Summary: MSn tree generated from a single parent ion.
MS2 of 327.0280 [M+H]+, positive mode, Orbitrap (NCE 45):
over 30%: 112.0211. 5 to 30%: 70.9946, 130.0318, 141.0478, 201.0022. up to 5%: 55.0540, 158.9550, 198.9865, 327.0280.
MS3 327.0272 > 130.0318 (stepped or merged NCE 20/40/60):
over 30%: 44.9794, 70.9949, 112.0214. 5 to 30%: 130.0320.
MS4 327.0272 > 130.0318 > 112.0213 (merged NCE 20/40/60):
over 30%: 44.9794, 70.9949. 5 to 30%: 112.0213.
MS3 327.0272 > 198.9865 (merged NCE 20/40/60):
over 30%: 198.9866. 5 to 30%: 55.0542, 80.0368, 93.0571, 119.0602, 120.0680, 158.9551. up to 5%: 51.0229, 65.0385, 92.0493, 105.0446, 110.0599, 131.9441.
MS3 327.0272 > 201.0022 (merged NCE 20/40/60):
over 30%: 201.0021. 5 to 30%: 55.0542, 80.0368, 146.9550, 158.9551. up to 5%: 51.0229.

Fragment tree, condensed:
C12H16BrN4S+ -(C5H8N2S)-> C7H8BrN2+
C12H16BrN4S+ -(C5H6N2S)-> C7H10BrN2+
{"formula": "C12H15BrN4S", "smiles": "Cc1nc(CN2CC(Cn3cc(Br)cn3)C2)cs1", "name": "4-({3-[(4-bromo-1H-pyrazol-1-yl)methyl]azetidin-1-yl}methyl)-2-methyl-1,3-thiazole"}
